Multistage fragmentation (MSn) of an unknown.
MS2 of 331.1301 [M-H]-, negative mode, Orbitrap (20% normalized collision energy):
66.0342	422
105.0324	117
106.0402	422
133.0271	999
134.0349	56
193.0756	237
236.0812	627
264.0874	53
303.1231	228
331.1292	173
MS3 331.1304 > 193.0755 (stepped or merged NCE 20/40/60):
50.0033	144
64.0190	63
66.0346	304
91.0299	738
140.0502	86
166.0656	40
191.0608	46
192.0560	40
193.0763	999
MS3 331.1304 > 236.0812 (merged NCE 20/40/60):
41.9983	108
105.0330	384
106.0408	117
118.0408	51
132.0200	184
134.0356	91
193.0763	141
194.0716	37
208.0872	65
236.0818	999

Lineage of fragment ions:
C18H15N6O- -(C6H7O)-> C12H8N6-
{"formula": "C18H16N6O", "smiles": "O=C(Nc1cccn2nnnc12)C(Cc1ccccc1)n1cccc1"}
